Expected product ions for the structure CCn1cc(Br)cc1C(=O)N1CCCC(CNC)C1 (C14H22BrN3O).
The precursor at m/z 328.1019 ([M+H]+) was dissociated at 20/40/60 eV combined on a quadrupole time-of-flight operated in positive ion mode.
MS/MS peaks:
93.058 = 8 <C6H7N+>, 96.082 = 10 <C6H10N+>, 116.934 = 3, 124.077 = 7 <C7H10NO+>, 143.945 = 15 <C4H3BrN+>
155.119 = 41 <C8H15N2O+>, 171.940 = 18 <C5H3BrNO+>, 171.976 = 4 <C6H7BrN+>, 181.960 = 3 <C7H5BrN+>, 199.971 = 100 <C7H7BrNO+>
297.060 = 10 <C13H18BrN2O+>, 328.102 = 74 <C14H23BrN3O+>
